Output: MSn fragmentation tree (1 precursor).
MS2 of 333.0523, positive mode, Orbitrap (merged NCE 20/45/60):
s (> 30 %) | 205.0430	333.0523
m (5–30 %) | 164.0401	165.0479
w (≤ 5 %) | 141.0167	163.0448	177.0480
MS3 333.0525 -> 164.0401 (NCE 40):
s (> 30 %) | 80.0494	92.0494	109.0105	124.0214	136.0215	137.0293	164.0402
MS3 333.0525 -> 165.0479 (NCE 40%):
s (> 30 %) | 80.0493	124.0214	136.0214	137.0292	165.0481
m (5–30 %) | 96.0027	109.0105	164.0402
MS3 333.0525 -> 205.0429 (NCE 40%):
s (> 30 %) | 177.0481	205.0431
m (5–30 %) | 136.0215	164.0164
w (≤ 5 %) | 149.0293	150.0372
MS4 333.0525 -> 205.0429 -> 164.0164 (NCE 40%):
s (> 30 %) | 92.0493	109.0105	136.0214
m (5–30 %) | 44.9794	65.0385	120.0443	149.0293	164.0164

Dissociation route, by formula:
C16H14FN2OS2+ -(C8H6FOS)-> C8H8N2S+
C16H14FN2OS2+ -(C8H5FOS)-> C8H9N2S+
C16H14FN2OS2+ -(C6H5FS)-> C10H9N2OS+ -(C2H3N)-> C8H6NOS+
1. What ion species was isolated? [M+H]+
2. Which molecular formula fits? C16H13FN2OS2
3. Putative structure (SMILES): Cc1nc2cc(NC(=O)CSc3ccc(F)cc3)ccc2s1
